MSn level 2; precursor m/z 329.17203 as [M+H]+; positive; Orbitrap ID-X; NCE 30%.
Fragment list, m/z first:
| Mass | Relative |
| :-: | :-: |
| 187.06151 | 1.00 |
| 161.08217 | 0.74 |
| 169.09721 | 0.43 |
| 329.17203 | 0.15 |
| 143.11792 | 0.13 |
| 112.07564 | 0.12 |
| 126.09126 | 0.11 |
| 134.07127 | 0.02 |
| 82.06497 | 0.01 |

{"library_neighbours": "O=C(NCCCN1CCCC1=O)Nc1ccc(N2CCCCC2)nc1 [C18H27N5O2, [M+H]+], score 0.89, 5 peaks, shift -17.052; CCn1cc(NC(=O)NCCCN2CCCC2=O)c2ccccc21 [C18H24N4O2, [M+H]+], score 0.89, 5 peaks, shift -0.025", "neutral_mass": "328.1648", "candidate_formulas": "C16H20N6O2 (-0.1 ppm), C13H29O7P (-1.0 ppm), C11H21ClN10 (+2.5 ppm), C14H30FO3PS (+3.1 ppm), C15H24N2O6 (+4.0 ppm); 21 CHNOPSFCl formulas within 5 ppm", "formula": "C16H20N6O2", "smiles": "O=C1CC(CCNC(=O)Nc2cnn(-c3ccncc3)c2)CN1C"}
